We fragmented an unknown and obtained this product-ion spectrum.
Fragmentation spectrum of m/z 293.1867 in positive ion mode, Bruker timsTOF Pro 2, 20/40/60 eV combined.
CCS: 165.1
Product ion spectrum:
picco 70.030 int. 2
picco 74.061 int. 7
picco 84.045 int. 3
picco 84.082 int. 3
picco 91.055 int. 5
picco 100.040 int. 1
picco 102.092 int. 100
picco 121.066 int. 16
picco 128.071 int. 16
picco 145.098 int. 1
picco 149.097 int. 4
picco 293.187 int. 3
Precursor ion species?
[M+H]+
Computed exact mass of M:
292.1787
Calculated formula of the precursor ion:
C16H25N2O3+
List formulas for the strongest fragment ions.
149.097 C10H13O+, 128.071 C6H10NO2+, 121.066 C8H9O+, 102.092 C5H12NO+, 91.055 C7H7+, 84.082 C5H10N+, 74.061 C3H8NO+
Composition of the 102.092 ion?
C5H12NO+
Which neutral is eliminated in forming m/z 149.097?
C6H12N2O2
Is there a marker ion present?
91.055 = benzyl/tropylium
What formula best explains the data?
C16H24N2O3
How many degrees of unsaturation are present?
6
What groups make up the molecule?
methoxy; urea; benzene ring
Identified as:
N-[1-(3-methoxyphenyl)propan-2-yl]-1,4-oxazepane-4-carboxamide
SMILES:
COc1cccc(CC(C)NC(=O)N2CCCOCC2)c1
